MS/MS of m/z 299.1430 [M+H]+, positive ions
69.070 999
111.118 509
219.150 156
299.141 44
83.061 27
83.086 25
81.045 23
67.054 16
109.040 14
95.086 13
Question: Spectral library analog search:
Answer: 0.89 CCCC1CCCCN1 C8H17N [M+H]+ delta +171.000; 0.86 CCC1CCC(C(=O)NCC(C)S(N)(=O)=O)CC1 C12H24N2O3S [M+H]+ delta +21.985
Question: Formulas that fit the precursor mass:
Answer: C14H22N2O3S (+2.0 ppm), C13H24ClFO4 (+3.4 ppm), C19H19FO2 (-4.0 ppm); 30 CHNOPSFCl formulas within 10 ppm
Question: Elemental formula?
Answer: C14H22N2O3S
Question: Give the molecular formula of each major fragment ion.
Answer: 219.150 C13H19N2O+; 111.118 C8H15+; 69.070 C5H9+
Question: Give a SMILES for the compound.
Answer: CC1CC(C)CC(c2nc(C3(S(C)(=O)=O)CC3)no2)C1
Question: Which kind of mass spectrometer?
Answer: Bruker timsTOF Pro 2
Question: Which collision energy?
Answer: 40 eV
Question: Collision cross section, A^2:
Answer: 170.8
